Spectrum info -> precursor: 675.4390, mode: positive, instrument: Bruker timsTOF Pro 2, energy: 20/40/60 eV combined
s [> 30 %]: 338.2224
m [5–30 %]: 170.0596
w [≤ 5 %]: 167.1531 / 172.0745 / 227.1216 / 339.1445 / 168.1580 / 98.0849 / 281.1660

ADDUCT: [2M+H]+
FORMULA: C21H27N3O
FRAGMENTS: 338.2224 C21H28N3O+, 170.0596 C11H8NO+, 167.1531 C10H19N2+
RDBE: 10
GROUPS: amide; tertiary amine; benzene ring; pyridine
NAME: 3-(4-cyclopentyl-1,4-diazepane-1-carbonyl)-2-methylquinoline
SMILES: Cc1nc2ccccc2cc1C(=O)N1CCCN(C2CCCC2)CC1
